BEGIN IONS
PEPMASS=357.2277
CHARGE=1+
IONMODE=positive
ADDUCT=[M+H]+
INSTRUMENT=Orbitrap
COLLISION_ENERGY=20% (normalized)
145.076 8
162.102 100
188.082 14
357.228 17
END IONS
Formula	C20H28N4O2
Precursor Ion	C20H29N4O2+
Fragments	188.082 C10H10N3O+; 162.102 C9H12N3+; 145.076 C9H9N2+
Smiles	c1cc2nc(CNC(=O)NC3CCC4(CCOCC4)CC3)cn2cc1C
